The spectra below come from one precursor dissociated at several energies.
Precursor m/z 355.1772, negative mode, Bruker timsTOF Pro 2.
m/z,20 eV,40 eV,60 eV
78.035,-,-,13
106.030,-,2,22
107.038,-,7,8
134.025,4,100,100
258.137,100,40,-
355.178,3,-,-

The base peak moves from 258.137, C15H18N2O2-, at the lowest energy to 134.025, C7H4NO2-, at the highest.
- Which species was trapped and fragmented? [M-H]-
- Annotated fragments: 258.137 C15H18N2O2-; 134.025 C7H4NO2-; 106.030 C6H4NO-; 78.035 C5H4N-
- Anyone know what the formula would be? C19H24N4O3
- Molecular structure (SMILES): Cc1noc(COc2ccc(NC(=O)CC3CC4CCC(C3)N4)cc2)n1
